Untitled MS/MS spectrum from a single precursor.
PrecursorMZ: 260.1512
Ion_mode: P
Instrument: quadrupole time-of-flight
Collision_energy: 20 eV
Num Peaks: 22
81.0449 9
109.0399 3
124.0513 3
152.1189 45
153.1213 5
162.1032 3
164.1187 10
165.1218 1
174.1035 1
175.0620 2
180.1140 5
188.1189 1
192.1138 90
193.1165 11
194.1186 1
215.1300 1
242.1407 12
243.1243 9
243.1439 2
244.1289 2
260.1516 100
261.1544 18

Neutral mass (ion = [M+H]+): 260.1512 - 1.0073 = 259.1439 Da.
Accurate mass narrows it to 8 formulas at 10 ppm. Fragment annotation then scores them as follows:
C10H18FN5O2 -2.0 ppm, 33%
C13H17N5O +2.4 ppm, 83%
C11H22N3O2P -4.0 ppm, 33%
C12H22ClN3O -4.7 ppm, 24%
Top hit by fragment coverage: C13H17N5O [+2.4 ppm, RDBE 8]
With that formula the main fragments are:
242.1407 C13H16N5+, loss of water (H2O)
192.1138 C10H14N3O+, loss of C3H4N2
164.1187 C9H14N3+, loss of C4H4N2O
152.1189 C8H14N3+, loss of C5H4N2O
81.0449 C4H5N2+, loss of C9H13N3O
Candidate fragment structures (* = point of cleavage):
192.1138 *CC(=O)Nc1cc(C2CCCC2)[nH]n1
152.1189 *Nc1cc(C2CCCC2)[nH]n1
81.0449 *Cn1cccn1
The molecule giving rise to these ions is n1cccn1CC(=O)Nc1cc(C2CCCC2)[nH]n1 (C13H17N5O).
